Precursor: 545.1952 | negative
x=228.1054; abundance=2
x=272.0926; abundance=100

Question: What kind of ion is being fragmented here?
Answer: [2M-H]-
Question: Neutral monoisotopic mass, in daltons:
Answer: 273.1001
Question: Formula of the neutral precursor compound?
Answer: C15H15NO4
Question: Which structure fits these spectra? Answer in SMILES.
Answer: CC(NC(=O)C1CC1C(=O)O)c1cc2ccccc2o1
Question: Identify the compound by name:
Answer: 2-{[1-(1-benzofuran-2-yl)ethyl]carbamoyl}cyclopropane-1-carboxylic acid
Question: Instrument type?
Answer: Bruker timsTOF Pro 2
Question: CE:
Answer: 20 eV
Question: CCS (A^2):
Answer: 227.7
